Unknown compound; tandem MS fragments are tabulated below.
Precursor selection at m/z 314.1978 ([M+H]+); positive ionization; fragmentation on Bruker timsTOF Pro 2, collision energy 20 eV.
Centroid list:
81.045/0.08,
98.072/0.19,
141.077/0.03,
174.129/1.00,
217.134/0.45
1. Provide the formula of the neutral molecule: C17H23N5O
2. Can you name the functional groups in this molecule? aniline nitrogen; urea; benzene ring; pyrrolidine; pyrazole
3. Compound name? 3-[(1H-pyrazol-3-yl)methyl]-1-{1-[3-(pyrrolidin-1-yl)phenyl]ethyl}urea
4. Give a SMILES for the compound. CC(NC(=O)NCc1cc[nH]n1)c1cccc(N2CCCC2)c1
